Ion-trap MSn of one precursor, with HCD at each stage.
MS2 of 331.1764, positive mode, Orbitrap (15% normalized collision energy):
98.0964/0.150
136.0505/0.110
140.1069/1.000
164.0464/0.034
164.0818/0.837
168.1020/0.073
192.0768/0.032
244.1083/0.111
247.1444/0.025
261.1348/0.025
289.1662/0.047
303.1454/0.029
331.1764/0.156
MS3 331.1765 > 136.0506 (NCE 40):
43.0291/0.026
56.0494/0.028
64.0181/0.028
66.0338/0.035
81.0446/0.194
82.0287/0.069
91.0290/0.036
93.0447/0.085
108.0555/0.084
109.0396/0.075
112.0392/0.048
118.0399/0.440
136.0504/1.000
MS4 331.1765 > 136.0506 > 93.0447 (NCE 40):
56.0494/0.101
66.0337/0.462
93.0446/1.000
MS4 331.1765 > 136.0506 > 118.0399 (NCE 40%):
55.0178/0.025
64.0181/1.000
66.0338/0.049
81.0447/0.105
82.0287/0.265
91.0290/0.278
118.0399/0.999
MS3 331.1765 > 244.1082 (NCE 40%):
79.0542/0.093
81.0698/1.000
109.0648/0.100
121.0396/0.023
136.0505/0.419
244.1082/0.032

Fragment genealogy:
C17H23N4O3+ -(C11H17NO2)-> C6H6N3O+ -(CHNO)-> C5H5N2+
C17H23N4O3+ -(C11H17NO2)-> C6H6N3O+ -(H2O)-> C6H4N3+
C17H23N4O3+ -(C4H9NO)-> C13H14N3O2+
Adduct: [M+H]+
Formula: C17H22N4O3
Smiles: c1(C(NC(C)=O)C2CCCC2)nc(-c2cccnc2OCC)no1
